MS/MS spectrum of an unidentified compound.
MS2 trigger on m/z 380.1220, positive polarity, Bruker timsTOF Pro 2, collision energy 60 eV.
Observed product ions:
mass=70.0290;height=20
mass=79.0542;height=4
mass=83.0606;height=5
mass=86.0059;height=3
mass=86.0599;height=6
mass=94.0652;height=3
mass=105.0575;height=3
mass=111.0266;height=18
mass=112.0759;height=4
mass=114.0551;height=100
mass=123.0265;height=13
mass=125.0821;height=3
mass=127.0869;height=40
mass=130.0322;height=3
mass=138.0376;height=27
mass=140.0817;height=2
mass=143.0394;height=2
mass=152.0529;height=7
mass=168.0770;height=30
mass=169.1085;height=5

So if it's [M+H]+, the molecule itself is 380.1220 - 1.0073 = 379.1147 Da.
Exam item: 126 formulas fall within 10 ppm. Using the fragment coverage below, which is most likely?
C13H22FN5O3S2 -0.2 ppm, 100%
C16H13N9O3 +1.6 ppm, 78%
C14H26N3O3PS2 -1.6 ppm, 97%
C15H26ClN3O2S2 -2.0 ppm, 97%
C16H21N5O2S2 +2.8 ppm, 100%
Tie-break: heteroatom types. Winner C16H21N5O2S2 (+2.8 ppm, RDBE 9); runner-up C13H22FN5O3S2 needs more element kinds.
Working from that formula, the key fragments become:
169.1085 C7H13N4O+, loss of C9H9NOS2
152.0529 C8H10NS+, loss of C8H12N4O2S
138.0376 C7H8NS+, loss of C9H14N4O2S
123.0265 C7H7S+, loss of C9H15N5O2S
111.0266 C6H7S+, loss of C10H15N5O2S
86.0599 C4H8NO+, loss of C12H14N4OS2
70.0290 C3H4NO+, loss of C13H18N4OS2
Likely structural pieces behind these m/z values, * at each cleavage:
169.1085 *c1nnc(N2CCOCC2)n1C
138.0376 *N1CCc2sccc2C1
123.0265 *CCc1sccc1C*
86.0599 *N1CCOCC1
The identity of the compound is Cn1c(SCC(=O)N2CCc3sccc3C2)nnc1N1CCOCC1, formula C16H21N5O2S2.
